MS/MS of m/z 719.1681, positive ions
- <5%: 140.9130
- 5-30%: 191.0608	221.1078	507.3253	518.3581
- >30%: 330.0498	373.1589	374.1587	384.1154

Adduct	[2M+Na]+
Neutral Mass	348.0892
Formula	C15H16N4O4S
Precursor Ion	C30H32N8NaO8S2+
Instrument	Bruker timsTOF Pro 2
Collision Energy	60 eV
Ccs	252.1
